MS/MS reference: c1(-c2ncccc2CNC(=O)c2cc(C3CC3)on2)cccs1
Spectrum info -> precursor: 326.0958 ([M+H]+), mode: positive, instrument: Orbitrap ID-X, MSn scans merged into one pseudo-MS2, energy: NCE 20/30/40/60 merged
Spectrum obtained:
77.038,3 = C6H5+
95.049,4
102.046,4
103.054,6
117.057,3
130.065,35
141.057,9
145.010,2 = C9H5S+
146.018,2
147.026,6
162.037,3 = C9H8NS+
172.021,6 = C10H6NS+
173.029,21 = C10H7NS+
174.037,100 = C10H8NS+
217.043,3 = C11H9N2OS+
326.096,44 = C17H16N3O2S+
